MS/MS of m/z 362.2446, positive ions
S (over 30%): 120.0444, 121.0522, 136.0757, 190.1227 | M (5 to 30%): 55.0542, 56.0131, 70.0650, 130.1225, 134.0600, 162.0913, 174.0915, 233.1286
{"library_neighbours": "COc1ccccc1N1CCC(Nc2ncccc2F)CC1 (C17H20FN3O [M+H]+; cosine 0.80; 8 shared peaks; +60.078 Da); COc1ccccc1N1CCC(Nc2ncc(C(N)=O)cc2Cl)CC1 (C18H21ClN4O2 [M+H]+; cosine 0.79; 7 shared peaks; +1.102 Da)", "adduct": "[M+H]+", "formula": "C20H31N3O3", "fragments": "233.1286 C13H17N2O2+, 190.1227 C12H16NO+, 174.0915 C11H12NO+, 162.0913 C10H12NO+, 136.0757 C8H10NO+, 130.1225 C7H16NO+, 121.0522 C7H7NO+, 120.0444 C7H6NO+", "diagnostic_ions": "70.0650 = pyrrolinium (proline/pyrrolidine immonium)", "rdbe": "7", "smiles": "COc1ccccc1N1CCC(NC(=O)N2CCCC2CC(C)O)CC1", "instrument": "Orbitrap ID-X, MSn scans merged into one pseudo-MS2", "collision_energy": "NCE 20/30/40/60 merged"}
